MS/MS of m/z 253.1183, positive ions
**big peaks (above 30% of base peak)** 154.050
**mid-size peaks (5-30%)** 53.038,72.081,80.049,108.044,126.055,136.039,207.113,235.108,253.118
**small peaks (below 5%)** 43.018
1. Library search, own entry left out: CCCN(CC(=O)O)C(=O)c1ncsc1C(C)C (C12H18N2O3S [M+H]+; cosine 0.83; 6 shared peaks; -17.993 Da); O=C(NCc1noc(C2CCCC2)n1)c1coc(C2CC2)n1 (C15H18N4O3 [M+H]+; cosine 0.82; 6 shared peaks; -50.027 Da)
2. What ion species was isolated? [M+H]+
3. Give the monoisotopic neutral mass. 252.1110
4. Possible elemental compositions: C12H16N2O4 (+0.1 ppm), C10H18F2N2OS (+0.9 ppm), C9H17FN2O5 (-4.5 ppm); 5 CHNOPSFCl formulas within 5 ppm
5. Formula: C12H16N2O4
6. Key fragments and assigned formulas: 235.108 C12H15N2O3+, 126.055 C6H8NO2+, 80.049 C5H6N+, 72.081 C4H10N+, 53.038 C4H5+
7. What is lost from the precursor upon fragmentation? H2O (water) to 235.108
8. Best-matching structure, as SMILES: CCCN(CC(=O)O)C(=O)c1ccc(C)[nH]c1=O
9. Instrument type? Orbitrap ID-X
10. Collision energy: NCE 15/20/60 merged
